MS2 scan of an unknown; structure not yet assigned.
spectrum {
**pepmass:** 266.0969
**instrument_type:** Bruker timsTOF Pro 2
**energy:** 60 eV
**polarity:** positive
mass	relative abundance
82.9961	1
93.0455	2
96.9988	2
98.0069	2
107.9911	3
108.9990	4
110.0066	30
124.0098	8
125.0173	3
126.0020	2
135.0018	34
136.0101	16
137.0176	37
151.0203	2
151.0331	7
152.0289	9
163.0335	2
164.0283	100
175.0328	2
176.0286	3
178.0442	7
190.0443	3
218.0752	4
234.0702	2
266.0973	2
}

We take [M+H]+, so the intact neutral weighs 266.0969 - 1.0073 = 265.0896 Da.
Formula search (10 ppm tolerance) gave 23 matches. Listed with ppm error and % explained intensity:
C12H15N3O2S +4.2 ppm, 100%
C11H17ClFNO3 +5.7 ppm, 83%
C9H13F2N3O4 +8.3 ppm, 95%
With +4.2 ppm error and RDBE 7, C12H15N3O2S fits the fragments better than the alternatives.
What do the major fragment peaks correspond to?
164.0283 C7H6N3S+, loss of C5H10O2
152.0289 C6H6N3S+, loss of C6H10O2
137.0176 C6H5N2S+, loss of C6H11NO2
136.0101 C6H4N2S+, loss of C6H12NO2
135.0018 C6H3N2S+, loss of C6H13NO2
Substructure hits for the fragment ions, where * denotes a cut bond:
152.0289 *N(*)c1ncnc2sccc12
137.0176 *c1ncnc2sccc12
136.0101 *c1ncnc2sccc12
135.0018 *c1ncnc2sccc12
Confirmed: OCC1CN(c2ncnc3sccc23)CCC1O (C12H15N3O2S).
